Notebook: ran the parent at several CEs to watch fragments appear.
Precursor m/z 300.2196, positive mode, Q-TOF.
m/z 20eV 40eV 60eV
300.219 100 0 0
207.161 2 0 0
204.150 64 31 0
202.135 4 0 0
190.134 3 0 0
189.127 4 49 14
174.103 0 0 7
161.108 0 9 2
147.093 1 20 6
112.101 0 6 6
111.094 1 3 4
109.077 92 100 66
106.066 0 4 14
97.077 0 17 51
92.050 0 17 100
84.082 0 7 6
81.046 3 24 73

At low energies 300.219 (C17H26N5+) dominates the spectrum; 92.050 (C6H6N+) does so at high energies.
Which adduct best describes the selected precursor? [M+H]+
What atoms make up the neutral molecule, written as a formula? C17H25N5
Tentative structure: CCn1ccnc1CN1CCN(Cc2cccnc2)CC1C
